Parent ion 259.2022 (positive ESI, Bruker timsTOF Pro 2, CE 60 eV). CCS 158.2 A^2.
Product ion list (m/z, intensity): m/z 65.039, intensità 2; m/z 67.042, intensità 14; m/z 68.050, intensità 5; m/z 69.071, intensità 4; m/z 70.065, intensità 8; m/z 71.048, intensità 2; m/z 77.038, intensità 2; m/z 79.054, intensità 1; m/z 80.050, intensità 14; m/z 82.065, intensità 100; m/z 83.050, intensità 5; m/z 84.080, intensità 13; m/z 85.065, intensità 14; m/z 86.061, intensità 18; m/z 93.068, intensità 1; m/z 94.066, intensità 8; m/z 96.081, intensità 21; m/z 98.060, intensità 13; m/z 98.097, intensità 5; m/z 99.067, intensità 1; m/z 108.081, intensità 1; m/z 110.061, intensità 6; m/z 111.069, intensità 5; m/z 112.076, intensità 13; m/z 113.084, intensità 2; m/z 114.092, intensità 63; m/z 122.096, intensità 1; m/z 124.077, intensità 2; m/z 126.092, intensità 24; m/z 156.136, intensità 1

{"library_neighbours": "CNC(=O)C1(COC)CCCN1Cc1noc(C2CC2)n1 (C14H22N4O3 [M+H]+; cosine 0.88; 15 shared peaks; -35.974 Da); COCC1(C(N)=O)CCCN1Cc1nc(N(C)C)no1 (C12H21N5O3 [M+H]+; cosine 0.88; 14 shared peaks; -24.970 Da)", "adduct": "[M+H]+", "formula": "C13H26N2O3", "smiles": "C1CCN(CCC(C)(C)O)C1(COC)C(=O)NC", "name": "1-(3-hydroxy-3-methylbutyl)-2-(methoxymethyl)-N-methylpyrrolidine-2-carboxamide"}
